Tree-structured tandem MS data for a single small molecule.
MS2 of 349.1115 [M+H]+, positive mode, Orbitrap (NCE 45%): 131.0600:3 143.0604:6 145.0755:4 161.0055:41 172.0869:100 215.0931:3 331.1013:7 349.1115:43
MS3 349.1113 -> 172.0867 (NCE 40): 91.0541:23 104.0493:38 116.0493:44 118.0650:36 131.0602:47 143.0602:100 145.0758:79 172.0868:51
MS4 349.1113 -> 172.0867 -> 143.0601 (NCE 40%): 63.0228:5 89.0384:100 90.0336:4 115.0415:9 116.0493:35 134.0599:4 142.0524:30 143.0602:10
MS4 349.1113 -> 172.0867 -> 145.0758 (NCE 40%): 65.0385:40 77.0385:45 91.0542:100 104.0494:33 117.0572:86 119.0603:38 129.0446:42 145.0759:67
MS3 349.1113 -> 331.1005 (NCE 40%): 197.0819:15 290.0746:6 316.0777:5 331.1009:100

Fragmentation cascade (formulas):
C19H17N4OS+ -(C9H7NOS)-> C10H10N3+ -(CH3N)-> C9H7N2+
C19H17N4OS+ -(C9H7NOS)-> C10H10N3+ -(CHN)-> C9H9N2+
C19H17N4OS+ -(H2O)-> C19H15N4S+
Q: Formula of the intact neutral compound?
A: C19H16N4OS
Q: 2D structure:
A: Cn1cc(-c2ccc(CNC(=O)c3cc4ccccc4s3)cn2)cn1
